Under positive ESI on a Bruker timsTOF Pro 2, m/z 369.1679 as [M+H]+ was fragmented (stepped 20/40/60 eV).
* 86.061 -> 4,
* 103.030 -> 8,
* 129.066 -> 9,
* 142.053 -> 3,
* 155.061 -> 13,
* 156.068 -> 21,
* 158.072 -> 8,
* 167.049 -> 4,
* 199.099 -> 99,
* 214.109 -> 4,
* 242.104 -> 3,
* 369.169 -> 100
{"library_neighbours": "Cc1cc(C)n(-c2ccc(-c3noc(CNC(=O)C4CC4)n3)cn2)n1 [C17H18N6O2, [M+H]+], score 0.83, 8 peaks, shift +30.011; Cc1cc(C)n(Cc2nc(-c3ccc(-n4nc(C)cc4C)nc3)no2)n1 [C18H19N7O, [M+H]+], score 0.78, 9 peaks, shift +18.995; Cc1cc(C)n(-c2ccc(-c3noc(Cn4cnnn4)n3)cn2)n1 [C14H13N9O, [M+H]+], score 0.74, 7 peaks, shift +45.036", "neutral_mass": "368.1597", "candidate_formulas": "C18H20N6O3 (+2.5 ppm), C22H24O5 (-4.8 ppm), C15H30ClN2O4P (-6.9 ppm), C15H21F5N4O (-8.0 ppm); 76 CHNOPSFCl formulas within 10 ppm", "formula": "C18H20N6O3", "smiles": "CC(=O)N1CC(O)CC1c1nc(-c2ccc(-n3nc(C)cc3C)nc2)no1"}
